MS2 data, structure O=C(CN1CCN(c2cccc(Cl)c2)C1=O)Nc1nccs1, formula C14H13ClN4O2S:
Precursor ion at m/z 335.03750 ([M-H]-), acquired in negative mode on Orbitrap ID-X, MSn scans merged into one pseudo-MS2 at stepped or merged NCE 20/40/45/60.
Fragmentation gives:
- strong [above 30% of base peak]: 65.01434,99.00181,277.04954,335.03753
- medium [5-30%]: 41.01434,67.03011,71.99104
- weak [below 5%]: 68.00154,94.04094,106.04094,124.05146,126.01150,181.05354,182.00266,182.03883,209.04829
